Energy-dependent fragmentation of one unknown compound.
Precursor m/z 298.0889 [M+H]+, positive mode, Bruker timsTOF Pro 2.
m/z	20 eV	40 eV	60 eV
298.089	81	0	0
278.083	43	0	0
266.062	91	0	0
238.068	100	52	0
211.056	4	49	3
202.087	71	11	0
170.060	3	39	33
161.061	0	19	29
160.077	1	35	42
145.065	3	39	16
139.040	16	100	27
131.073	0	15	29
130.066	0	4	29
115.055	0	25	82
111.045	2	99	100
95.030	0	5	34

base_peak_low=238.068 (C12H10F2NO2+); base_peak_high=111.045 (C6H7O2+)
Which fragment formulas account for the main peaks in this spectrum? 278.083 C14H13FNO4+; 266.062 C13H10F2NO3+; 238.068 C12H10F2NO2+; 202.087 C12H12NO2+; 170.060 C11H8NO+; 111.045 C6H7O2+
Which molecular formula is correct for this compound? C14H13F2NO4
What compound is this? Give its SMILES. COCc1ccc(C(=O)Nc2cccc(OC(F)F)c2)o1
